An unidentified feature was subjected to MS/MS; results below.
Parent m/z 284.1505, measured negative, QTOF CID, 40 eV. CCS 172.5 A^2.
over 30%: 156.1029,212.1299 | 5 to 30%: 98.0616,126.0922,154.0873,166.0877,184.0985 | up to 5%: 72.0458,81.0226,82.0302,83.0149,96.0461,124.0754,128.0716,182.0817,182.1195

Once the [M-H]- adduct is accounted for, M = 284.1505 + 1.0073 = 285.1578 Da.
Entry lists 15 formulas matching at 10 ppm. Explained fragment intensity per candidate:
C14H23NO5 +0.5 ppm, 100%
C12H20FN5O2 -8.2 ppm, 100%
C10H19N7O3 +10.0 ppm, 100%
Equally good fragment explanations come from C14H23NO5 and C10H19N7O3. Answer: C14H23NO5, with +0.5 ppm error and RDBE 4.
How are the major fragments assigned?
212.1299 C11H18NO3-, loss of C3H4O2
184.0985 C9H14NO3-, loss of C5H8O2
182.0817 C9H12NO3-, loss of C5H10O2
166.0877 C9H12NO2-, loss of C5H10O3
156.1029 C8H14NO2-, loss of C6H8O3
154.0873 C8H12NO2-, loss of C6H10O3
128.0716 C6H10NO2-, loss of C8H12O3
126.0922 C7H12NO-, loss of C7H10O4
98.0616 C5H8NO-, loss of C9H14O4
Pretty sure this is 3-[1-(2-ethoxycyclopropyl)-N-(oxan-4-yl)formamido]propanoic acid, C14H23NO5, SMILES CCOC1CC1C(=O)N(CCC(=O)O)C1CCOCC1.
